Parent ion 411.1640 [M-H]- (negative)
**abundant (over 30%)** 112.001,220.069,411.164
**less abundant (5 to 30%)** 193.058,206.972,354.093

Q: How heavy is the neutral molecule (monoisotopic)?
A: 412.1722
Q: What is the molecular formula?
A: C19H23F3N4O3
Q: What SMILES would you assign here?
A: CCCCOc1ccc(NC(=O)N2CCC(c3nnc(C(F)(F)F)o3)CC2)cc1
Q: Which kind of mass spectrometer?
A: Orbitrap ID-X
Q: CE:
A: 20% (normalized)
